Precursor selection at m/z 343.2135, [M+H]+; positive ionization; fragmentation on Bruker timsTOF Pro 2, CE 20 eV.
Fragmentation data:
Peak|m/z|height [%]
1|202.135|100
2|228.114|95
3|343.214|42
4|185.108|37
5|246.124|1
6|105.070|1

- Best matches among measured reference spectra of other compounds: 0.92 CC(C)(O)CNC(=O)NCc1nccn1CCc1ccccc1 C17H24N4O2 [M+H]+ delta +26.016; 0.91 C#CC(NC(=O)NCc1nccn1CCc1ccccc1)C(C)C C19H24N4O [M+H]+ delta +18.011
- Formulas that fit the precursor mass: C19H26N4O2 (+1.9 ppm), C16H30N4O2S (-8.0 ppm), C16H27F5N2 (-9.4 ppm); 35 CHNOPSFCl formulas within 10 ppm
- State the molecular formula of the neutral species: C19H26N4O2
- Which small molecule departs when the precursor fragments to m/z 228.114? C6H13NO
- Structure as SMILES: O=C(NCc1nccn1CCc1ccccc1)NC1CCCCC1O
